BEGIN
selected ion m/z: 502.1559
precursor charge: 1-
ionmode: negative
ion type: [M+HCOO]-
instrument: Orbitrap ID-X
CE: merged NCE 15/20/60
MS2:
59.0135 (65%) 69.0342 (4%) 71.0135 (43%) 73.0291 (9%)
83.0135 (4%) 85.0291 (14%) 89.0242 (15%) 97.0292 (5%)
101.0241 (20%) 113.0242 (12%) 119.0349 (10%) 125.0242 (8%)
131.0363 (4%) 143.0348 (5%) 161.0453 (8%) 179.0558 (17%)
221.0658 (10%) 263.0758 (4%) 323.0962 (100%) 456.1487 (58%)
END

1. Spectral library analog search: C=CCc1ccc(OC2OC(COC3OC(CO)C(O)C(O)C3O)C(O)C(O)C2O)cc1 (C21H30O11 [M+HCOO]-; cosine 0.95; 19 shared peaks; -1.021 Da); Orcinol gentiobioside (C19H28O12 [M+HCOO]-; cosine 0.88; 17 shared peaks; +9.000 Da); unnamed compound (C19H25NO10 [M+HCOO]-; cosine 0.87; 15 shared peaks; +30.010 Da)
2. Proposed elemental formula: C20H27NO11
3. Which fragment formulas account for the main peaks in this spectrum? 456.1487 C20H26NO11-, 323.0962 C12H19O10-, 59.0135 C2H3O2-
4. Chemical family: Organic oxygen compounds > Organooxygen compounds > Carbohydrates and carbohydrate conjugates
5. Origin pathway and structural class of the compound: Amino acids and Peptides / Amino acid glycosides
6. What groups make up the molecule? alcohol, nitrile, glycoside, benzene ring
7. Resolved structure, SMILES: N#CC(OC1OC(COC2OC(CO)C(O)C(O)C2O)C(O)C(O)C1O)c1ccccc1
